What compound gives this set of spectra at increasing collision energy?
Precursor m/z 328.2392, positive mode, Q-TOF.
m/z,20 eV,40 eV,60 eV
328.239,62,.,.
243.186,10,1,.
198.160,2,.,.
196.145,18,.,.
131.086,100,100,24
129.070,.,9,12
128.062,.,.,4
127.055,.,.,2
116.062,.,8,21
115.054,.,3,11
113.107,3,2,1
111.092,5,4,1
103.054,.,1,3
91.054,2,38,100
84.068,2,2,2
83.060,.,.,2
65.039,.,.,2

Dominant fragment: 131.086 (C10H11+) at low energy, 91.054 (C7H7+) at high energy.
{"adduct": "[M+H]+", "fragments": "196.145 C10H18N3O+, 131.086 C10H11+, 129.070 C10H9+, 116.062 C9H8+, 115.054 C9H7+, 91.054 C7H7+", "formula": "C20H29N3O", "smiles": "CC(=Cc1ccccc1)CN1CCN(C(C)C(=O)NC2CC2)CC1"}
